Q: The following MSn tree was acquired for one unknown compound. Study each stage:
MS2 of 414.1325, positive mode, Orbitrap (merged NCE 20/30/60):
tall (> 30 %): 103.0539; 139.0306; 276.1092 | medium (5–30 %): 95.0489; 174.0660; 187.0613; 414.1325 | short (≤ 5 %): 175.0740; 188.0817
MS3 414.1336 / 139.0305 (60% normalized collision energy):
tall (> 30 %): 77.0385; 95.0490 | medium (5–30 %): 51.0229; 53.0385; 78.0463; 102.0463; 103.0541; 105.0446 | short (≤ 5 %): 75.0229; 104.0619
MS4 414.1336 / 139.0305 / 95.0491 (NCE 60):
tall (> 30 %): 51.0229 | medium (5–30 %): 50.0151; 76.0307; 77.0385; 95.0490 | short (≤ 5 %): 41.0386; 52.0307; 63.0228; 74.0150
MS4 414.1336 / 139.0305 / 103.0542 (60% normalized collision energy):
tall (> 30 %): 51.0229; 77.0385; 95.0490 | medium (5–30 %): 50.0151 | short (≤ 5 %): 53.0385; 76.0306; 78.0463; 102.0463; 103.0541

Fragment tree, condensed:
C20H21ClN5O3+, minus C12H13N5O3 gives C8H8Cl+, minus ClH gives C8H7+
{"adduct": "[M+H]+", "formula": "C20H20ClN5O3", "smiles": "CC(c1ccccc1Cl)N1CCN(c2cc3nc[nH]c(=O)c3cc2[N+](=O)[O-])CC1"}
